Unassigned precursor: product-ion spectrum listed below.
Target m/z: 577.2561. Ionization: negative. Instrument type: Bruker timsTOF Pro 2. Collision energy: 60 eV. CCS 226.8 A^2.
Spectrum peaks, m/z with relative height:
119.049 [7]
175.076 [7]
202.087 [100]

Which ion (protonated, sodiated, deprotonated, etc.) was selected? [2M-H]-
Calc. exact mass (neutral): 289.1314
Q: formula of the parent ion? C32H37N2O8-
Which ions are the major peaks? 202.087 C12H12NO2-; 119.049 C8H7O-
The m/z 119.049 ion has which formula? C8H7O-
Write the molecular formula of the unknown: C16H19NO4
Note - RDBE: 8
Which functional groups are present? carboxylic acid, amide, benzene ring
Proposed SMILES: CC(CN(C(=O)c1ccc2c(c1)CCO2)C1CC1)C(=O)O
